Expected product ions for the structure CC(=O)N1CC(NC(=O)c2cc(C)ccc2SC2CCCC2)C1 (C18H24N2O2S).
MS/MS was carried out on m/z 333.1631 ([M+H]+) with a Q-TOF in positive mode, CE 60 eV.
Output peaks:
m/z: 79.055, int: 21 / m/z: 89.039, int: 11, assignment: C7H5+ / m/z: 91.055, int: 14, assignment: C7H7+ / m/z: 116.050, int: 13, assignment: C8H6N+ / m/z: 117.058, int: 15, assignment: C8H7N+ / m/z: 123.027, int: 97, assignment: C7H7S+ / m/z: 129.057, int: 12, assignment: C9H7N+ / m/z: 137.043, int: 10, assignment: C8H9S+ / m/z: 142.079, int: 11 / m/z: 148.035, int: 13, assignment: C9H8S+ / m/z: 150.037, int: 60, assignment: C8H8NS+ / m/z: 151.022, int: 100, assignment: C8H7OS+ / m/z: 153.070, int: 15 / m/z: 161.043, int: 27, assignment: C10H9S+ / m/z: 165.025, int: 18, assignment: C8H7NOS+ / m/z: 171.026, int: 27, assignment: C11H7S+ / m/z: 184.035, int: 11, assignment: C12H8S+ / m/z: 185.042, int: 39, assignment: C12H9S+ / m/z: 186.049, int: 37, assignment: C12H10S+ / m/z: 201.074, int: 32, assignment: C13H13S+
